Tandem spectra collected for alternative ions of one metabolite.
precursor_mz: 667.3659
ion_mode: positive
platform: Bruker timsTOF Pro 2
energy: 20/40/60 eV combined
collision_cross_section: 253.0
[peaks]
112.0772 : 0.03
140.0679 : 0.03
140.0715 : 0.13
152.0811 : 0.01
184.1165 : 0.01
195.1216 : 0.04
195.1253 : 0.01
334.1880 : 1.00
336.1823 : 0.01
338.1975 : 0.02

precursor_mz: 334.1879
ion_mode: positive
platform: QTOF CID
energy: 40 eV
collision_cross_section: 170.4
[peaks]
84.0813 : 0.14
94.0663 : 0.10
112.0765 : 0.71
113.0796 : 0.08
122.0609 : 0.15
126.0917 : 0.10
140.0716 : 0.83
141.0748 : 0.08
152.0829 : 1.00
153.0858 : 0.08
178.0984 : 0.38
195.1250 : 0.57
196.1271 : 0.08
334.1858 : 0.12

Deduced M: 333.1793 from 667.3659 as [2M+H]+, 333.1806 from 334.1879 as [M+H]+.
Formula: C16H23N5O3
Fragments: from the [2M+H]+ precursor, 334.1880 C16H24N5O3+; 140.0715 C7H10NO2+
Smiles: COc1ccnc(N2CCN(C(=O)C3CCN(C)C(=O)C3)CC2)n1
